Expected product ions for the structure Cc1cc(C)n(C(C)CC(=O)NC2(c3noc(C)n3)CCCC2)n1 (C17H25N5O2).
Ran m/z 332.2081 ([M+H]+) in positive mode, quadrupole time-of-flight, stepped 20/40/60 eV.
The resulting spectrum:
HIGH (> 30 %): 97.0764	109.0764	151.0871	165.1028	236.1402	332.2091 | MID (5–30 %): 69.0334	84.0808	86.0600	123.0920	152.1076	168.1134
